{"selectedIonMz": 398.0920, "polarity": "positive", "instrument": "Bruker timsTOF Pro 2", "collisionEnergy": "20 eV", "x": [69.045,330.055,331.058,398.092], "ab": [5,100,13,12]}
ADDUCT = [M+H]+
NEUTRAL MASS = 397.0845
CANDIDATE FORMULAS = C18H15N5O4S (+0.6 ppm), C16H17F2N5OS2 (+1.2 ppm), C11H9F6N9O (+3.3 ppm), C19H16FN5S2 (+4.0 ppm), C15H21F2NO5S2 (+4.5 ppm); 183 CHNOPSFCl formulas within 10 ppm
FORMULA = C18H15N5O4S
FRAGMENTS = 330.055 C15H12N3O4S+, 69.045 C3H5N2+
GROUPS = aniline nitrogen, sulfonamide, benzene ring, imidazole, pyrimidine
SMILES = O=c1[nH]c(=O)c2cc(S(=O)(=O)Nc3ccc(Cn4ccnc4)cc3)ccc2[nH]1
